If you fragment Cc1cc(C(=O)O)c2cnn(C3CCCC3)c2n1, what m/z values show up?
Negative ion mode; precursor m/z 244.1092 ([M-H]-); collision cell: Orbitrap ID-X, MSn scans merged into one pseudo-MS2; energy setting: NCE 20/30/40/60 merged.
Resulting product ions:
large: 132.0564, 200.1188
medium: 41.0143, 116.0253, 131.0487, 244.1086
small: 65.0144, 90.0348, 173.1080
